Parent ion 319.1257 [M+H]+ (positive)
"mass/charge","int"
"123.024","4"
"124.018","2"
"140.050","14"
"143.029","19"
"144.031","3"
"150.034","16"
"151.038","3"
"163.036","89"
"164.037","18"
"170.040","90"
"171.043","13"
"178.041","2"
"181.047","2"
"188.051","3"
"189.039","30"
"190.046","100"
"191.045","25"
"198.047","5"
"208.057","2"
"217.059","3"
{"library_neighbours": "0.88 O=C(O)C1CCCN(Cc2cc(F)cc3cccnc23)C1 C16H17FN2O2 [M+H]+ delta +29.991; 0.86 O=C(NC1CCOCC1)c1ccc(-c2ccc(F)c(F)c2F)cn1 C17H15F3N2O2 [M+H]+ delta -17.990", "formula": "C17H16F2N2O2", "precursor_ion": "C17H17F2N2O2+", "fragments": "190.046 C11H6F2N+; 189.039 C11H5F2N+; 170.040 C11H5FN+", "smiles": "O=C(NC1CCOCC1)c1ccc(-c2cc(F)ccc2F)cn1", "instrument": "Bruker timsTOF Pro 2", "collision_energy": "60 eV", "ccs": "179.5"}
